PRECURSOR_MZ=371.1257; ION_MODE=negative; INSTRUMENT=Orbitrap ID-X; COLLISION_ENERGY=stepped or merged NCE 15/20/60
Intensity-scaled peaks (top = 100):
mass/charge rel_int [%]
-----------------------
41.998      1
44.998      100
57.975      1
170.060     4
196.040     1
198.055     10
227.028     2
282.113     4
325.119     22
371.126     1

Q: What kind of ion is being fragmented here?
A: [M+HCOO]-
Q: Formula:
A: C18H18N2O4
Q: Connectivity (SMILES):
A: Cn1c(C(=O)NCC2CCCO2)cc2c(=O)oc3ccccc3c21
Q: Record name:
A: 1-METHYL-4-OXO-N-[(OXOLAN-2-YL)METHYL]-1H,4H-CHROMENO[4,3-B]PYRROLE-2-CARBOXAMIDE
